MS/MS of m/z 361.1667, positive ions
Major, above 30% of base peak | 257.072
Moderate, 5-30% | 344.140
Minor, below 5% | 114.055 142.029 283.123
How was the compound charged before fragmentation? [M+NH4]+
Elemental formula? C18H18FN3O3
Which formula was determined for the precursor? C18H22FN4O3+
Molecular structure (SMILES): Cc1ccc(NC(=O)c2ccc(F)cn2)cc1C(=O)N1CCOCC1
Instrument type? Orbitrap ID-X
Collision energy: 30% (normalized)
